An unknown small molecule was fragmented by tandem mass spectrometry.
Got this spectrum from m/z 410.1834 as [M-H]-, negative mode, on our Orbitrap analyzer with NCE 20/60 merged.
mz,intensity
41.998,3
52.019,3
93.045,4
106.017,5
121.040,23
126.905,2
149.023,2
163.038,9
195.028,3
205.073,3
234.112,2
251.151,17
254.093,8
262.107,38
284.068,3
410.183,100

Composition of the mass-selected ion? C21H24N5O4-. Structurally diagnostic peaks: 41.998 = cyanate. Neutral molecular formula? C21H25N5O4. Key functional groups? amide; tertiary amine; benzene ring; morpholine; pyrimidine. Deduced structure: Cc1ccc(-n2c(=O)[nH]c3c(C(=O)NCCN4CCOCC4)cn(C)c3c2=O)cc1.
